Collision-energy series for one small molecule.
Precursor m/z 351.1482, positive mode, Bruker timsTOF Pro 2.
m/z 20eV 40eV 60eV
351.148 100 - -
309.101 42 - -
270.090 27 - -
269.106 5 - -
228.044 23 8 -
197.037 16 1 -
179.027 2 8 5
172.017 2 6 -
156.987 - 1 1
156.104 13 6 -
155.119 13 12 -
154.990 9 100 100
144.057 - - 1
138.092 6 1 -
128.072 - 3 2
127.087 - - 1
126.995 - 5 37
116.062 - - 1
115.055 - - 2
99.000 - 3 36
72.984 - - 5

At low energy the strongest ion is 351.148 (C18H24ClN2O3+), but at high energy 154.990 (C7H4ClO2+) outgrows it.
adduct	[M+H]+
fragments	309.101 C15H18ClN2O3+; 155.119 C8H15N2O+; 154.990 C7H4ClO2+; 126.995 C6H4ClO+; 99.000 C5H4Cl+
formula	C18H23ClN2O3
smiles	CC(C)Oc1ccc(Cl)cc1C(=O)N1CC(NC(=O)C2CCC2)C1
